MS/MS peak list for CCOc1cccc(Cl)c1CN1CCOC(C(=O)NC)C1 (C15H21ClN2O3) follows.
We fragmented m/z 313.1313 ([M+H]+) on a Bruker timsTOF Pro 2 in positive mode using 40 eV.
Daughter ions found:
peak_mz        abundance %    annotation
77.039         11             C6H5+
79.055         7
89.039         8              C7H5+
105.070        60             C8H9+
116.062        7              C9H8+
125.016        100            C7H6Cl+
133.065        26             C9H9O+
134.073        41
141.011        70             C7H6ClO+
141.047        30             C8H10Cl+
151.031        10             C9H8Cl+
169.042        93             C9H10ClO+
CCS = 170.4
